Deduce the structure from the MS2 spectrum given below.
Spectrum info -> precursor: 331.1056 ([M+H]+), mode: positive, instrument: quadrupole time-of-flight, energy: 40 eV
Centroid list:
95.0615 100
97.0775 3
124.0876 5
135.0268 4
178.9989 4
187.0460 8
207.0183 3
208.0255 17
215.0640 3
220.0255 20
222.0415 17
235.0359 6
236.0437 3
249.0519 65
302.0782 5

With [M+H]+ as the ion type, we get M = 331.1056 - 1.0073 = 330.0983.
Formula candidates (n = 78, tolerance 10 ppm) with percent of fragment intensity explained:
C13H19FN4OS2 -0.3 ppm, 99%
C10H17F3N4O3S +3.0 ppm, 98%
C16H18N4S2 +3.1 ppm, 100%
C14H20FN2O2PS +4.9 ppm, 99%
Most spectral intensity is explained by C16H18N4S2; it sits at +3.1 ppm with RDBE 10.
Fragments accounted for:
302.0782 C15H16N3S2+, loss of CH3N
249.0519 C12H13N2S2+, loss of C4H6N2
235.0359 C11H11N2S2+, loss of C5H8N2
222.0415 C11H12NS2+, loss of C5H7N3
220.0255 C11H10NS2+, loss of C5H9N3
208.0255 C10H10NS2+, loss of C6H9N3
95.0615 C5H7N2+, loss of C11H12N2S2
Match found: C16H18N4S2 / Cc1nc(-c2cc3c(s2)CCN(Cc2nccn2C)C3)cs1
